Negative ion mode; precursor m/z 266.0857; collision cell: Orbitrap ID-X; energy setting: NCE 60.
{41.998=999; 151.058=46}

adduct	[M-H]-
formula	C13H17NO3S
precursor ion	C13H16NO3S-
fragments	151.058 C9H11S-, 41.998 CNO-
groups	carboxylic acid; amide; thiophene
smiles	O=C(O)CCNC(=O)c1cc2c(s1)CCCCC2
